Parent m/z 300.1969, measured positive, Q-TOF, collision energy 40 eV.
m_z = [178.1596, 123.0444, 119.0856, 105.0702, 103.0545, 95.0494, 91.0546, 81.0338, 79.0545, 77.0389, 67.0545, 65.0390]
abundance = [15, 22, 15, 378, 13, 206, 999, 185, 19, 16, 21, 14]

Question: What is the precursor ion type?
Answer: [M+H]+
Question: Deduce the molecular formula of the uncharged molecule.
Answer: C19H25NO2
Question: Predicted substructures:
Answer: amide; benzene ring; furan
Question: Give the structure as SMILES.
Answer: CC(C)C(CNC(=O)CCc1ccoc1)Cc1ccccc1
